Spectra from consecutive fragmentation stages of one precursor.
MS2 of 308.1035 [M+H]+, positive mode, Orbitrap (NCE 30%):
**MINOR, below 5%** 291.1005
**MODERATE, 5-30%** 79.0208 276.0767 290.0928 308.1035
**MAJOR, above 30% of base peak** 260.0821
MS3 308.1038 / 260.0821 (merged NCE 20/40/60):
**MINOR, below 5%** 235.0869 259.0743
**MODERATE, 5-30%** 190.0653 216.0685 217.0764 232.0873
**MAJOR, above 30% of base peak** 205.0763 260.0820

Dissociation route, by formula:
C17H14N3O3+, minus CH4O2 gives C16H10N3O+
Q: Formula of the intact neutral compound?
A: C17H13N3O3
Q: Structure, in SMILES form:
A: COc1ccc2[nH]c(O)c(-c3[nH]c4ccccc4c3N=O)c2c1
